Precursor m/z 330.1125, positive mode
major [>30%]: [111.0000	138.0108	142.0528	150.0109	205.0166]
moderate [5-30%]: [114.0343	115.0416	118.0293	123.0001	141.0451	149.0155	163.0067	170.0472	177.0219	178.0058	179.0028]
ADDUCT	[M+H]+
FORMULA	C16H16ClN5O
FRAGMENTS	205.0166 C10H6ClN2O+, 142.0528 C9H6N2+, 111.0000 C6H4Cl+
SMILES	CCCn1cc(NC(=O)c2cnn(-c3ccccc3Cl)c2)cn1
INSTRUMENT	Bruker timsTOF Pro 2
COLLISION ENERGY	60 eV
CCS	188.0
